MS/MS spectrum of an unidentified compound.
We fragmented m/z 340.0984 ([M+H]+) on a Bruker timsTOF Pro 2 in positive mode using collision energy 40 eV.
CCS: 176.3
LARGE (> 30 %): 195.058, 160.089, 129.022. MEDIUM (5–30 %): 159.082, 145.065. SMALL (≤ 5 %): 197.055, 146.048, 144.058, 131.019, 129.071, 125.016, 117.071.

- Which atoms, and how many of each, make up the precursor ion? C16H20Cl2N3O+
- Chemical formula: C16H19Cl2N3O
- Which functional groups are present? methoxy, secondary amine, benzene ring, pyrazole, aryl chloride
- Any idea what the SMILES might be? c1cc2c(c(Cl)c1OC)C(NCc1nn(C)cc1Cl)CCC2
